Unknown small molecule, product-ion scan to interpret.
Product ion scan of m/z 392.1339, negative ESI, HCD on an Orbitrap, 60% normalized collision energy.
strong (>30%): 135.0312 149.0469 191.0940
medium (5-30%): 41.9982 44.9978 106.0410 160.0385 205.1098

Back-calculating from [M-H]-, 392.1339 + 1.0073 yields a neutral mass of 393.1412 Da.
Taking C18H18F3N5O2 from the 61 candidates at 5 ppm (-0.2 ppm error, RDBE 11).
Going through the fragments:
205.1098 C10H13N4O-, loss of C8H4F3NO
191.0940 C9H11N4O-, loss of C9H6F3NO
149.0469 C6H5N4O-, loss of C12H12F3NO
135.0312 C5H3N4O-, loss of C13H14F3NO
41.9982 CNO-, loss of C17H17F3N4O; cyanate
Fragmentation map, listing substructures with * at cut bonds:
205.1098 *Cn1cnc2c(cnn2C(C)(C)C)c1=O
191.0940 *n1cnc2c(cnn2C(C)(C)C)c1=O
149.0469 *Cn1cnc2c(cnn2*)c1=O
135.0312 *n1cnc2c(cnn2*)c1=O
Match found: C18H18F3N5O2 / CC(C)(C)n1ncc2c(=O)n(CC(=O)Nc3ccccc3C(F)(F)F)cnc21
